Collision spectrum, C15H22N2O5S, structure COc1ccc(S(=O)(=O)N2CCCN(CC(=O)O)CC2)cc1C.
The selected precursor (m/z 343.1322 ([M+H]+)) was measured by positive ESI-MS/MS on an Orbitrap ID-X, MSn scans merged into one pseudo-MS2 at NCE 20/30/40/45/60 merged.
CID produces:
58.0651 16
82.0651 18
91.0542 65
109.0648 19
111.0917 16
112.0995 28
137.0597 23
139.0754 30
149.0710 34
185.0269 50
297.1269 73
343.1321 100
